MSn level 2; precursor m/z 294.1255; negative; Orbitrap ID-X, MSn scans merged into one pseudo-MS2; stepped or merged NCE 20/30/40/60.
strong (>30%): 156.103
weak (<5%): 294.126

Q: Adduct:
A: [M-H]-
Q: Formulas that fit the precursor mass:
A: C12H20F3N3S (-0.8 ppm), C14H18FN3O3 (-1.5 ppm), C17H17N3O2 (+2.4 ppm), C16H22ClNO2 (-3.8 ppm), C9H21N5O4S (+4.6 ppm); 12 CHNOPSFCl formulas within 5 ppm
Q: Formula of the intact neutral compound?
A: C14H18FN3O3
Q: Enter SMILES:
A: O=C(O)CCC1CCCN(C(=O)Nc2cncc(F)c2)C1
